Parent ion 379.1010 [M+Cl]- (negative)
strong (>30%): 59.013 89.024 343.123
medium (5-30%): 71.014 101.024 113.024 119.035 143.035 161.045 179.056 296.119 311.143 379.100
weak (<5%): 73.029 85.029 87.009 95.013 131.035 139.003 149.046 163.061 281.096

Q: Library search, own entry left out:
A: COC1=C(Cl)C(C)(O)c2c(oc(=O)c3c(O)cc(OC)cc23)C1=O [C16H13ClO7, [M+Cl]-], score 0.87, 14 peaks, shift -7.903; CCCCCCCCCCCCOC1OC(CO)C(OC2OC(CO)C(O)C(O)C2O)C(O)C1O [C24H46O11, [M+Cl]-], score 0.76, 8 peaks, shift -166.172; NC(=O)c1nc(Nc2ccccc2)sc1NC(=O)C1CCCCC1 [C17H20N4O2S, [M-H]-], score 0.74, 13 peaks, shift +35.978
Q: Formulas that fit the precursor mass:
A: C13H23ClF2N2O4 (+0.5 ppm), C14H21FN4O3S (-0.7 ppm), C12H24O11 (-0.8 ppm), C16H22ClF5 (-4.1 ppm), C15H22FN2O4P (+4.3 ppm); 35 CHNOPSFCl formulas within 5 ppm
Q: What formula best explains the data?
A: C12H24O11
Q: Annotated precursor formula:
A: C12H24ClO11-
Q: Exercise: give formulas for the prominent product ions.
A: 343.123 C12H23O11-, 179.056 C6H11O6-, 119.035 C4H7O4-, 89.024 C3H5O3-, 59.013 C2H3O2-
Q: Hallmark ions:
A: 113.024 = hexuronic-acid or hexose ring fragment; 59.013 = acetate or sugar cross-ring ion
Q: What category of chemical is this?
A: Fatty Acyls / Fatty acyl glycosides
Q: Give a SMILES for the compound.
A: OCC(O)C(O)C(OC1OC(CO)C(O)C(O)C1O)C(O)CO
Q: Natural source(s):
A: Helianthus annuus
Q: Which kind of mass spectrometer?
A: Orbitrap ID-X
Q: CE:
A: stepped or merged NCE 20/30/60
